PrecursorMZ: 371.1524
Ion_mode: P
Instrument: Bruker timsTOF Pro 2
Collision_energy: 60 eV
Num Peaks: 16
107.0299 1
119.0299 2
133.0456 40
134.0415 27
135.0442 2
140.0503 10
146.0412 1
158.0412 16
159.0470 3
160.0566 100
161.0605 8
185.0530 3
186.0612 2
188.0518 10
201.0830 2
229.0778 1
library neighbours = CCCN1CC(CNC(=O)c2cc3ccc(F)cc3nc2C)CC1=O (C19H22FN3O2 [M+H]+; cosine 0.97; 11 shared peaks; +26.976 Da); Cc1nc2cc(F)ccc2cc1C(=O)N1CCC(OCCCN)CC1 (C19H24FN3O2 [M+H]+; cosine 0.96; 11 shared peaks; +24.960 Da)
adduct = [M+H]+
neutral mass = 370.1441
candidate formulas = C12H24F5N2O3P (+1.8 ppm), C13H27ClN4O4S (+2.6 ppm), C19H19FN4O3 (+2.7 ppm), C15H23F4N2O2P (+4.9 ppm); 86 CHNOPSFCl formulas within 10 ppm
formula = C19H19FN4O3
smiles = COC1CC(c2nnc(C)o2)N(C(=O)c2cc3ccc(F)cc3nc2C)C1
